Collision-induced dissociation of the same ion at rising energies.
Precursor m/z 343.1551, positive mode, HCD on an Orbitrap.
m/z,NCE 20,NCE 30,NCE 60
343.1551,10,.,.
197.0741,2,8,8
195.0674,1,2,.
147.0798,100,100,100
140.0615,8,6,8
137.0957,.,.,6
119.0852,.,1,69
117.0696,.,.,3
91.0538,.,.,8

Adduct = [M+H]+
Fragments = 147.0798 C10H11O+, 119.0852 C9H11+
Formula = C18H19FN4O2
Smiles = Cc1cc(C)c(C(=O)N2CCN(c3ncc(F)cn3)C(=O)C2)c(C)c1
